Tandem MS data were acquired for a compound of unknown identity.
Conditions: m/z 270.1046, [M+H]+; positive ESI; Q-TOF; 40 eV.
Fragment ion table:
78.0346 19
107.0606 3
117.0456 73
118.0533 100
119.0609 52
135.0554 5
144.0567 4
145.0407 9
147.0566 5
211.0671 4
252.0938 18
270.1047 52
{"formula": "C15H12FN3O", "smiles": "Cc1cc(F)ccc1NC(=O)c1ccc2nccn2c1"}
